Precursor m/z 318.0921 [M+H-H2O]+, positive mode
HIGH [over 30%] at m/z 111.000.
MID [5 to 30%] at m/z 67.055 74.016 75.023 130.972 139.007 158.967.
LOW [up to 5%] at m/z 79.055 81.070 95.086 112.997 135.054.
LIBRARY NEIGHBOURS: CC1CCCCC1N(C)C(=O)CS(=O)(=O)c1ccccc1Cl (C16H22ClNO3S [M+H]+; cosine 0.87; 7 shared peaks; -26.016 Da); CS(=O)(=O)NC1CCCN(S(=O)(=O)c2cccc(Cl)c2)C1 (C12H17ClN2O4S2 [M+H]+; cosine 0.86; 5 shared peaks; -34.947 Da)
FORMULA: C14H22ClNO4S
GROUPS: alcohol, sulfonamide, benzene ring, aryl chloride
SMILES: CC(C)(C)C(O)CC(CO)NS(=O)(=O)c1ccccc1Cl
INSTRUMENT: Bruker timsTOF Pro 2
COLLISION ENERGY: 60 eV
CCS: 174.4
